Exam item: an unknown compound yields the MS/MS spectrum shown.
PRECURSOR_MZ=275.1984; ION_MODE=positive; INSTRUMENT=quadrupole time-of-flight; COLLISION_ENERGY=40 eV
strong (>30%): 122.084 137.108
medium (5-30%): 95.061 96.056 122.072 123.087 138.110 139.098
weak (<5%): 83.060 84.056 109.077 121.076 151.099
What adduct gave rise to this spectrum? [M+H]+
Molecular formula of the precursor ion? C14H23N6+
What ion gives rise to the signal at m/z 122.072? C6H8N3+
Going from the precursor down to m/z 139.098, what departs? C8H12N2
Candidate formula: C14H22N6
Tentative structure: CC(C)(C)c1n[nH]cc1CNC1CCc2ncnn2C1
Proposed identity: N-[(3-tert-butyl-1H-pyrazol-4-yl)methyl]-5H,6H,7H,8H-[1,2,4]triazolo[1,5-a]pyridin-6-amine
